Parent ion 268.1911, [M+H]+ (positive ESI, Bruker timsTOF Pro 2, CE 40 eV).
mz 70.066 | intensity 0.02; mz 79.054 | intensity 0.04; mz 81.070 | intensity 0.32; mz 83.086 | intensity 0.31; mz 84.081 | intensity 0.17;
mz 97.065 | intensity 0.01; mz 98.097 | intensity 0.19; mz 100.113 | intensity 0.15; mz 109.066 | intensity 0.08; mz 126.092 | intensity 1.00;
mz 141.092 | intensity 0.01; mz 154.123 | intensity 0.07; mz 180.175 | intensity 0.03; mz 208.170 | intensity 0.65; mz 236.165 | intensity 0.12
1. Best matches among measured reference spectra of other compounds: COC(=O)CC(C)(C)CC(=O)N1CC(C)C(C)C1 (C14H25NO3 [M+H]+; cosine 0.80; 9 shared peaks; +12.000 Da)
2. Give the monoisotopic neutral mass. 267.1834
3. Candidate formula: C15H25NO3
4. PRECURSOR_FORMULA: C15H26NO3+
5. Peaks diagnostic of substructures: 84.081 = tetrahydropyridinium (piperidine type)
6. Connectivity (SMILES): COC(=O)C1CCCC(C(=O)N2CCCC(C)C2)C1
7. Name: methyl 3-(3-methylpiperidine-1-carbonyl)cyclohexane-1-carboxylate
